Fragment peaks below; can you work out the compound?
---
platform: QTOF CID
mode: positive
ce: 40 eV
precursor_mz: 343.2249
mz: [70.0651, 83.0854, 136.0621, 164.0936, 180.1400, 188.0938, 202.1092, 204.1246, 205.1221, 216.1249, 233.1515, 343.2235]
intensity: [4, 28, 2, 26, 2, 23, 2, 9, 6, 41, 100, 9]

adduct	[M+H]+
formula	C18H26N6O
smiles	CCn1cnc2c(NC3CCN(C(=O)C4CCCCC4)C3)ncnc21
name	N-(1-cyclohexanecarbonylpyrrolidin-3-yl)-9-ethyl-9H-purin-6-amine
